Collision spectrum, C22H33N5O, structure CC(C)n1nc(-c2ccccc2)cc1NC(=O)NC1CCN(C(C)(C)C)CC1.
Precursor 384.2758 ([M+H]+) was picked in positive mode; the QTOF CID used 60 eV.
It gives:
186.067	100
160.088	18
84.082	11
118.066	8
143.061	8
127.088	8
168.057	6
CCS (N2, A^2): 206.7
